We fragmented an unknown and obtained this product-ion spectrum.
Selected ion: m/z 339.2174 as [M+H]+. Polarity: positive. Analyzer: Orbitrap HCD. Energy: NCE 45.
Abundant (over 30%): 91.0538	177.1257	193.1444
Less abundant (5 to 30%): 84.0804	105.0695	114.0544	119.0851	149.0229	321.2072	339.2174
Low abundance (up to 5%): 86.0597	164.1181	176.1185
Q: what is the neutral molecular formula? C20H26N4O
Elucidated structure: c1cc(N2CCCCC2)nc(CNC(=O)C(CC)c2ccccc2)n1
